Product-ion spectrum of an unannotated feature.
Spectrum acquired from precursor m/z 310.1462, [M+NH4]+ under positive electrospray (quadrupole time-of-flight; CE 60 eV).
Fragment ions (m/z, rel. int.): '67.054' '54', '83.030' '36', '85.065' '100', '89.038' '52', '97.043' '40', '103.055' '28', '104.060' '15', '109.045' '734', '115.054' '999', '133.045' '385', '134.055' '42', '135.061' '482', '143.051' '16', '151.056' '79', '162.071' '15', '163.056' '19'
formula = C14H14F2N4O
groups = urea, benzene ring, pyrazole, aryl fluoride
smiles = O=C(NCc1cc[nH]n1)N1CCc2c(F)ccc(F)c2C1
